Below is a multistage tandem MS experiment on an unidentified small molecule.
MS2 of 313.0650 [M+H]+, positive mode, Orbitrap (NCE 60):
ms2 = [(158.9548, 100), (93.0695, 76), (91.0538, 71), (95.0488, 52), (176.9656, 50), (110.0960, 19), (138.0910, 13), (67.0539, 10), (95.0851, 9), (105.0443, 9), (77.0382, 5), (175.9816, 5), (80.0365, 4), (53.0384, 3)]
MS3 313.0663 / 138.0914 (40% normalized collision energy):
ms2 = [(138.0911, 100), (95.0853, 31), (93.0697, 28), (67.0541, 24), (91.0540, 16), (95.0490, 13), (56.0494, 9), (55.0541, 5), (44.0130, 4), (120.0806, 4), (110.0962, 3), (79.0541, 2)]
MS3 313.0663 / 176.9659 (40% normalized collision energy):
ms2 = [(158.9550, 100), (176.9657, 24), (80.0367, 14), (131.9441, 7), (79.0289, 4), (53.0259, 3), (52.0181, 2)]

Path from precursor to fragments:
C12H18BrN4O+, minus C4H6BrN3 gives C8H12NO+
FORMULA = C12H17BrN4O
SMILES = NC1CC2CC(C(=O)NCc3[nH]ncc3Br)CC12
